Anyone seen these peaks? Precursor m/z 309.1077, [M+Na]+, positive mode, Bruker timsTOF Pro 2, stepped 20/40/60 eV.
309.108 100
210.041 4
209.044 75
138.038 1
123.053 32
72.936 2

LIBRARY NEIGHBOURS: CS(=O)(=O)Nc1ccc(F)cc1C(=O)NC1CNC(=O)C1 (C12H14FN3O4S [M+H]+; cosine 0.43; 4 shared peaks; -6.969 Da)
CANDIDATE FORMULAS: C13H14N6O2 (+2.3 ppm), C9H22N2O6S (-4.8 ppm), C10H20F2N2O3S (+7.7 ppm); 35 CHNOPSFCl formulas within 10 ppm
FORMULA: C13H14N6O2
FRAGMENTS: 209.044 C9H6N4NaO+; 123.053 C4H8N2NaO+
NAME: 3-oxo-N-[2-(1H-pyrazol-1-yl)pyridin-3-yl]piperazine-1-carboxamide
SMILES: O=C1CN(C(=O)Nc2cccnc2-n2cccn2)CCN1
